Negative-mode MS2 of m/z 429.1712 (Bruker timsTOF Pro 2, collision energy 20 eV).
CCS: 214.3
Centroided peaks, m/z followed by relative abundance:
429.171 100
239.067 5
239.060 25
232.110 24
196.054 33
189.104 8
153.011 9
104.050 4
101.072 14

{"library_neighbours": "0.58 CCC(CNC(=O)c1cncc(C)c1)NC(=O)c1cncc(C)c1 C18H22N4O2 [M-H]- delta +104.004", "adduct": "[M-H]-", "candidate_formulas": "C19H30N2O7S (+2.6 ppm), C22H27ClN4O3 (+3.0 ppm), C18H33Cl2FN2O4 (-3.9 ppm), C16H25F2N8O2P (-5.0 ppm); 169 CHNOPSFCl formulas within 10 ppm", "formula": "C22H27ClN4O3", "fragments": "239.060 C11H12ClN2O2-; 196.054 C10H11ClNO-; 153.011 C8H6ClO-; 104.050 C7H6N-; 101.072 C4H9N2O-", "smiles": "c1cc(NC(=O)NC(C)C)ccc1CNC(=O)N1CCOC(c2ccccc2Cl)C1"}
